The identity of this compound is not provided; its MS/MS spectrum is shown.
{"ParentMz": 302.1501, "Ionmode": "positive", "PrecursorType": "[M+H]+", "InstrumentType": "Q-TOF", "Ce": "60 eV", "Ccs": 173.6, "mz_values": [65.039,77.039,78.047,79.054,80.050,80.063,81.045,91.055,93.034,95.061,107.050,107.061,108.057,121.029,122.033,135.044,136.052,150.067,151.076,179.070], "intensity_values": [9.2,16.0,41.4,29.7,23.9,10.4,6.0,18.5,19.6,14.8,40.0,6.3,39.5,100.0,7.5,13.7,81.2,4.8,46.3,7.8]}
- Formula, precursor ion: C16H20N3O3+
- Which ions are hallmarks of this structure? 135.044 = methylenedioxybenzyl or methoxybenzoyl; 77.039 = phenyl
- So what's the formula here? C16H19N3O3
- What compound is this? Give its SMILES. COc1cc(C)c(C(=O)N2CCc3[nH]ncc3C2)cc1OC
